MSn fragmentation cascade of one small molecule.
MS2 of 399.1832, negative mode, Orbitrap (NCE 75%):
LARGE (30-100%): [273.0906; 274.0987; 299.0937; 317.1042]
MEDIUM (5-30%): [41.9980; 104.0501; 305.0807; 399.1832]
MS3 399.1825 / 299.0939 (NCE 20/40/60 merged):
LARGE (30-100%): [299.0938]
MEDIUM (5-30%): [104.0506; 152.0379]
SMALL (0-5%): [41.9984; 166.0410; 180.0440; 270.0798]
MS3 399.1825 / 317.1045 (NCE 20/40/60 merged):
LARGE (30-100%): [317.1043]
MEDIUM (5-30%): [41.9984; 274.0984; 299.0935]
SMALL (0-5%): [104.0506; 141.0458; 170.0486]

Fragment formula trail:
C24H23N4O2-, minus C6H12O gives C18H11N4O-
C24H23N4O2-, minus C6H10 gives C18H13N4O2-
Ion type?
[M-H]-
Based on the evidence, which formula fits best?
C24H24N4O2
Write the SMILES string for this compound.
Cc1ccc(-n2[nH]c3c(cnc4ccc(C(=O)NC5CCCCC5)cc43)c2=O)cc1
